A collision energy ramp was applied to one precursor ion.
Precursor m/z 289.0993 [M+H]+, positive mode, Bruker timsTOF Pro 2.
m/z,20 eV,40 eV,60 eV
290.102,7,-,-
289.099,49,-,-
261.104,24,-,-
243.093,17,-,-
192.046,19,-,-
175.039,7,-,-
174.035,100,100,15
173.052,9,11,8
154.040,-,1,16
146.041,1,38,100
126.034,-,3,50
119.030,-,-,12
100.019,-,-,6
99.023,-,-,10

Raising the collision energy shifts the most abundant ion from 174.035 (C10H5FNO+) to 146.041 (C9H5FN+).
FRAGMENTS	261.104 C14H14FN2O2+, 243.093 C14H12FN2O+, 174.035 C10H5FNO+, 173.052 C10H6FN2+, 146.041 C9H5FN+, 126.034 C9H4N+
FORMULA	C15H13FN2O3
SMILES	CC1(NC(=O)c2cc(F)cc3cccnc23)CCOC1=O
